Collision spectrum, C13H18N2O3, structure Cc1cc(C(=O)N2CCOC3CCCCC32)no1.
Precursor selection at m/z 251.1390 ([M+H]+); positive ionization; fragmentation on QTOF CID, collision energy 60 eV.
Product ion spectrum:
77.039:23 79.054:30 80.048:2 81.070:13 96.081:2 109.040:47 110.024:100
CCS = 153.8
